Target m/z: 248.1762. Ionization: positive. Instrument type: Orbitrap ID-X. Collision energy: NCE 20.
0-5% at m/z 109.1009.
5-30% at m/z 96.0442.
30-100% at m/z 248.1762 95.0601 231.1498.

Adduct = [M+H]+
Candidate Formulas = C14H21N3O (+1.9 ppm), C11H22FN3O2 (-2.8 ppm), C12H26NO2P (-4.8 ppm)
Formula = C14H21N3O
Class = N-arylamides
Groups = amide, primary amine, pyridine
Smiles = CC(N)C1CCC(C(=O)Nc2ccncc2)CC1
